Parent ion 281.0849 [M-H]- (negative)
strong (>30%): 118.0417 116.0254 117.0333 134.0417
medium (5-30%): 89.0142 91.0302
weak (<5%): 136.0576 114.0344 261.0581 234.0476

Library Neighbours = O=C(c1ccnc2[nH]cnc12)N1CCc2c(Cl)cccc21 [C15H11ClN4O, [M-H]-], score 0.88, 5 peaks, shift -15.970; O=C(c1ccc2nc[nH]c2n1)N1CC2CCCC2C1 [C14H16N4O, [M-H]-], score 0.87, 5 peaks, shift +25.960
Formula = C15H11FN4O
Precursor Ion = C15H10FN4O-
Fragments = 136.0576 C8H7FN-, 134.0417 C8H5FN-, 116.0254 C6H2N3-
Smiles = c1(F)ccc2c(c1)N(C(=O)c1ccnc3nc[nH]c13)CC2
Instrument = Bruker timsTOF Pro 2
Collision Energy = 60 eV
Ccs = 163.2
